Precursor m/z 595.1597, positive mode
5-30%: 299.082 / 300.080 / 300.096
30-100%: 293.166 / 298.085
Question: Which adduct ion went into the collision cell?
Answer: [2M+H]+
Question: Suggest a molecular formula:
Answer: C14H16ClNO4
Question: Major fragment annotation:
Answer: 298.085 C14H17ClNO4+
Question: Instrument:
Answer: Bruker timsTOF Pro 2
Question: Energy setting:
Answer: 20 eV
Question: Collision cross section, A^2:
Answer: 228.7
